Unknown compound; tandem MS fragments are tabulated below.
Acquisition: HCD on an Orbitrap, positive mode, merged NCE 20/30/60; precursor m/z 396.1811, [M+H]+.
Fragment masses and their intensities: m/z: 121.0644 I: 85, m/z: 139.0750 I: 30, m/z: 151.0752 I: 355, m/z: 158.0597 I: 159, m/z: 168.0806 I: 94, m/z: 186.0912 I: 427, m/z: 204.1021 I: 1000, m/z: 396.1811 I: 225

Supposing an [M+H]+ ion, M works out to 396.1811 - 1.0073 = 395.1738 Da.
Against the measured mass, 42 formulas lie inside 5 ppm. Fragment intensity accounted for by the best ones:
C16H25N7O3S -0.3 ppm, 100%
C23H25NO5 +1.4 ppm, 100%
C20H26FNO6 -1.5 ppm, 100%
Fragment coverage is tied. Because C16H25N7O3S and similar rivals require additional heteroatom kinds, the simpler C23H25NO5 is chosen (+1.4 ppm; RDBE 12).
My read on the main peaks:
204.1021 C12H14NO2+, loss of C11H12O3
186.0912 C12H12NO+, loss of C11H14O4
168.0806 C12H10N+, loss of C11H16O5
158.0597 C10H8NO+, loss of C13H18O4
151.0752 C9H11O2+, loss of C14H15NO3
121.0644 C8H9O+, loss of C15H17NO4; methoxybenzyl
Verdict: c1c(OC)ccc(CCC(=O)N2CCCC3(C2)OC(=O)c2ccccc23)c1OC (formula C23H25NO5).
